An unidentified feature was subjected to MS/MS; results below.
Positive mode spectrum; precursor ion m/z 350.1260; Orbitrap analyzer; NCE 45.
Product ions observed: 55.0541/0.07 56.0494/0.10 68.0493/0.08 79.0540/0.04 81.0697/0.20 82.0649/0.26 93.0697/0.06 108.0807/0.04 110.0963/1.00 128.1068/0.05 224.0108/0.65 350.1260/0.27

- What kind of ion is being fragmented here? [M+H]+
- What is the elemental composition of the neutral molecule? C17H20ClN3O3
- Give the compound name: Azasetron
- Putative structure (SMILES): CN1C(=O)COc2c(C(=O)NC3CN4CCC3CC4)cc(Cl)cc21
